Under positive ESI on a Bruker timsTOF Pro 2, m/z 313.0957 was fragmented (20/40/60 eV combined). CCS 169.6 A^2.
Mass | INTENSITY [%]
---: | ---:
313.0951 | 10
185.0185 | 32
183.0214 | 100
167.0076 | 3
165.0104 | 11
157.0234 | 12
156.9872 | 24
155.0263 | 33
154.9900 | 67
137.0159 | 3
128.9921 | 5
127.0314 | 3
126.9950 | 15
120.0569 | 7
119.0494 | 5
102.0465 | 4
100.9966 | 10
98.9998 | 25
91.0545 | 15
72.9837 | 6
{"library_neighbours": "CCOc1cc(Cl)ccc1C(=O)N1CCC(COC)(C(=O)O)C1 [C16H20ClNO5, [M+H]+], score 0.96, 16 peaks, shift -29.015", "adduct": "[M+H]+", "formula": "C14H17ClN2O4", "fragments": "183.0214 C9H8ClO2+, 155.0263 C8H8ClO+, 154.9900 C7H4ClO2+", "groups": "amide; alcohol; benzene ring; pyrrolidine; aryl chloride", "smiles": "CCOc1cc(Cl)ccc1C(=O)N1CCC(O)(C(N)=O)C1"}
